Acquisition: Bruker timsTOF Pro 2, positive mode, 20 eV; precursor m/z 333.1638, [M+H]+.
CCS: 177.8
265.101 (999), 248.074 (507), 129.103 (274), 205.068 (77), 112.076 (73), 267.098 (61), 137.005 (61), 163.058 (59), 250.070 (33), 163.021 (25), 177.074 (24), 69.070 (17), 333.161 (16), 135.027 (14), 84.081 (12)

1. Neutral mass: 332.1558
2. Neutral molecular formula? C18H24N2O2S
3. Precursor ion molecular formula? C18H25N2O2S+
4. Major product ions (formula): 265.101 C13H17N2O2S+, 248.074 C13H14NO2S+, 205.068 C12H13OS+, 163.058 C10H11S+, 137.005 C7H5OS+, 129.103 C6H13N2O+, 112.076 C6H10NO+
5. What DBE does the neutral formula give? 8
6. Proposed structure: C1CCC(C(N)=O)CN1C(=O)c1ccccc1SCC=C(C)C
